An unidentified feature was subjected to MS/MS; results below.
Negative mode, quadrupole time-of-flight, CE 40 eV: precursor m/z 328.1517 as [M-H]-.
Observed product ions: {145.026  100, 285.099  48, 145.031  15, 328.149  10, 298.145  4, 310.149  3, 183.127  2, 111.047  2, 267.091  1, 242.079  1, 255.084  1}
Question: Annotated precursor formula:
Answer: C17H21F3NO2-
Question: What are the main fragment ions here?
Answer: 285.099 C14H14F3NO2-, 145.026 C7H4F3-
Question: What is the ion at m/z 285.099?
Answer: C14H14F3NO2-
Question: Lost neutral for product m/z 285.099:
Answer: C3H7
Question: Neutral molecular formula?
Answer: C17H22F3NO2
Question: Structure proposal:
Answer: c1(C(CCC)NC(=O)C2CCOCC2)cccc(C(F)(F)F)c1
